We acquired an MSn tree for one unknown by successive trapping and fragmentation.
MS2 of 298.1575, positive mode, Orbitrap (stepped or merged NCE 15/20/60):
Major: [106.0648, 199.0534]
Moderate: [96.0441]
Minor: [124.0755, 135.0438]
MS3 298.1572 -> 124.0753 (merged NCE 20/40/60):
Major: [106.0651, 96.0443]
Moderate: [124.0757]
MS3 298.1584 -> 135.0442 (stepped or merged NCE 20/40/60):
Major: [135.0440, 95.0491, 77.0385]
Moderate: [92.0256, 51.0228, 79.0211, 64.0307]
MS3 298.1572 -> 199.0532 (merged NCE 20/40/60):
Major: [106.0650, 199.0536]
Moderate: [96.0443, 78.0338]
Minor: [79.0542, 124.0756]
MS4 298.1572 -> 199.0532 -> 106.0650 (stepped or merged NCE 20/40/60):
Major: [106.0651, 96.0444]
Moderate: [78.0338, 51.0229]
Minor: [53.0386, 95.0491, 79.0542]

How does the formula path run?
C14H24N3O2S+ -(C6H13N)-> C8H11N2O2S+ -(CH3NO2S)-> C7H8N+
Adduct	[M+H]+
Formula	C14H23N3O2S
Smiles	CC1CCN(S(=O)(=O)N(C)C(C)c2ccccn2)CC1
